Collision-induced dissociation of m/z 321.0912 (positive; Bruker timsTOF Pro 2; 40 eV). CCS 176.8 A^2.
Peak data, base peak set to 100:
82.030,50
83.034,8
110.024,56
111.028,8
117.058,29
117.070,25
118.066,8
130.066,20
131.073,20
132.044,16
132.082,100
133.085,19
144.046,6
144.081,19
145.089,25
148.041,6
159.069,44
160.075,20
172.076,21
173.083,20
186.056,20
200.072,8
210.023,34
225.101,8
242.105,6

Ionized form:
[M+H]+
Provide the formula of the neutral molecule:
C15H16N2O4S
Elucidated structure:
Cc1cc(C(=O)N2CCCc3cc(S(C)(=O)=O)ccc32)on1
